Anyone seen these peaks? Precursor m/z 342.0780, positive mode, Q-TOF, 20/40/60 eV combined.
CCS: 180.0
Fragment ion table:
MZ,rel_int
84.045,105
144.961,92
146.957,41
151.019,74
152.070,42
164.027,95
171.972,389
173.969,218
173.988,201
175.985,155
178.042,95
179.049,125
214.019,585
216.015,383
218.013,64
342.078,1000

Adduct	[M+H]+
Formula	C15H17Cl2N3O2
Fragments	214.019 C10H10Cl2N+; 178.042 C10H9ClN+; 173.988 C7H6Cl2N+; 171.972 C7H4Cl2N+; 84.045 C4H6NO+
Groups	amide, lactam, aniline nitrogen, benzene ring, pyrrolidine, aryl chloride
Smiles	O=C1CC(C(=O)NC2CCN(c3ccc(Cl)cc3Cl)C2)CN1
Name	N-[1-(2,4-dichlorophenyl)pyrrolidin-3-yl]-5-oxopyrrolidine-3-carboxamide
